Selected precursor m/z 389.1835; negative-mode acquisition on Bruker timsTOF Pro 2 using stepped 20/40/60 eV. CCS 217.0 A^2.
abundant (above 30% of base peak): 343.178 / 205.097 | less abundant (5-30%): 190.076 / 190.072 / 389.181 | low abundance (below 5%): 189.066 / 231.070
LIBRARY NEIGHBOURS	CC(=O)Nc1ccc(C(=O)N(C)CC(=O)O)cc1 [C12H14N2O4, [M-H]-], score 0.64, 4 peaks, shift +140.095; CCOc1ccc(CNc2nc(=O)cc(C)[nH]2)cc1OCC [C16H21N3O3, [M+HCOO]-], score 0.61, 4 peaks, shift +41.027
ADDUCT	[M+HCOO]-
NEUTRAL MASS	344.1848
FORMULA	C18H24N4O3
FRAGMENTS	343.178 C18H23N4O3-; 205.097 C11H13N2O2-; 190.076 C10H10N2O2-
NEUTRAL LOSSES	CH2O2 (formic acid from the adduct) to 343.178
SMILES	COC(=O)c1ccc(CNC(=O)NCC23CC(CN2)C3)nc1C1CC1
